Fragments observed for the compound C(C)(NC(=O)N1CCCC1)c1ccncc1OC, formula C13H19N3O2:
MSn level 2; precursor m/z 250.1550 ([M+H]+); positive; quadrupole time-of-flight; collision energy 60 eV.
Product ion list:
mz,intensity
79.042,16
80.050,18
93.058,8
94.029,36
95.037,82
105.045,8
106.066,19
107.069,11
108.045,100
110.061,27
118.066,7
119.062,14
120.045,26
121.041,70
122.061,20
135.056,20
136.064,8
136.077,38
164.059,12
